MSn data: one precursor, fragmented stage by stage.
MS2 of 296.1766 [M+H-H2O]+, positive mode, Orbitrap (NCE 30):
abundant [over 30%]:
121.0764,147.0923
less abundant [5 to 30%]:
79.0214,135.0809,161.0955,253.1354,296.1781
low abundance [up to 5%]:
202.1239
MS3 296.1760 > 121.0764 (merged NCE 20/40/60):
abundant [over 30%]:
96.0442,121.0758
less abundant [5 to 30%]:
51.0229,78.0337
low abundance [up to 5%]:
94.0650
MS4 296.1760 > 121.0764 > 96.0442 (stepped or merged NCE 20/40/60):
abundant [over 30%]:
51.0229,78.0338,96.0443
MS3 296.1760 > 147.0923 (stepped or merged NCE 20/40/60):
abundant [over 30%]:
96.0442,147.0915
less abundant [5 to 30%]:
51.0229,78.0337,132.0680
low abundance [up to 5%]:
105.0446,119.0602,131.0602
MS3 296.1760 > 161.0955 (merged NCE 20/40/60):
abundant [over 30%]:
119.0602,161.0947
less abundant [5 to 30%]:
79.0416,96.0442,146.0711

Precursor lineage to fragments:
C18H22N3O+ -(C11H13NO)-> C7H9N2+
C18H22N3O+ -(C9H11NO)-> C9H11N2+
C18H22N3O+ -(C7H9N3)-> C11H13O+
1. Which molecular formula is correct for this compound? C18H23N3O2
2. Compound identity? 1-(4-METHOXYPHENYL)-2-[4-(PYRIDIN-2-YL)PIPERAZIN-1-YL]ETHAN-1-OL
3. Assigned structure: COc1ccc(C(O)CN2CCN(c3ccccn3)CC2)cc1
